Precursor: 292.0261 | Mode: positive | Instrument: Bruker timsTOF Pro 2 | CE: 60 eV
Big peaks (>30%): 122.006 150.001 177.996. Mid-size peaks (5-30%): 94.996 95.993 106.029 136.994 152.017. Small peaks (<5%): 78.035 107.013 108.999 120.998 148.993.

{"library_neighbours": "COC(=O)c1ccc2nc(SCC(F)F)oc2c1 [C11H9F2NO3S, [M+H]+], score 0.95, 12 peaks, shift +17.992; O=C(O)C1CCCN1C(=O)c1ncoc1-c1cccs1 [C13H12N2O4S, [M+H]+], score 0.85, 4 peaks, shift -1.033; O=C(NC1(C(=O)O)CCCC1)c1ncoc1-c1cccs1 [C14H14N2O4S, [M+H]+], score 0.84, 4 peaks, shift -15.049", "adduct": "[M+H]+", "formula": "C11H8F3NO3S", "fragments": "152.017 C7H6NOS+, 150.001 C7H4NOS+, 122.006 C6H4NS+", "smiles": "COC(=O)c1ccc2nc(SCC(F)(F)F)oc2c1"}
